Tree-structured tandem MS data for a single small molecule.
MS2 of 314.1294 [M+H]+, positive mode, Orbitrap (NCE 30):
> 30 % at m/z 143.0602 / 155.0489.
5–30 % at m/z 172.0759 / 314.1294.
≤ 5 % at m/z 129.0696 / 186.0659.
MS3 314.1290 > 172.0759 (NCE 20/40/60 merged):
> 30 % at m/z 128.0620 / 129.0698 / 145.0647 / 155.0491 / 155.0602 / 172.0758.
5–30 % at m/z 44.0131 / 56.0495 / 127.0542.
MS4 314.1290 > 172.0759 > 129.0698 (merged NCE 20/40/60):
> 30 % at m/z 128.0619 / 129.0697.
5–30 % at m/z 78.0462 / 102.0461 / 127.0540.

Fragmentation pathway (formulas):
C20H16N3O+ -(C9H6N2)-> C11H10NO+ -(CHNO)-> C10H9+
1. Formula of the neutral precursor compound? C20H15N3O
2. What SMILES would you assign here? O=C(NN=Cc1c[nH]c2ccccc12)c1cccc2ccccc12
3. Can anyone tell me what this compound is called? N'-(1H-indol-3-ylmethylene)-1-naphthohydrazide
